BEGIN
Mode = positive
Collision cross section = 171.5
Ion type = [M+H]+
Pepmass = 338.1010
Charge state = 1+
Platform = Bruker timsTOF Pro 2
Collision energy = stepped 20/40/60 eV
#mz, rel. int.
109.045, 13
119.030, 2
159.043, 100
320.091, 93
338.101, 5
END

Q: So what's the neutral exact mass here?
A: 337.0926
Q: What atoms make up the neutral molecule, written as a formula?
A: C17H14F3NO3
Q: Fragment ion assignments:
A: 320.091 C17H13F3NO2+, 159.043 C8H6F3+, 109.045 C7H6F+
Q: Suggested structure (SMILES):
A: c12[nH]c(=O)c(C(=O)OCc3cccc(C(F)(F)F)c3)cc1CCC2
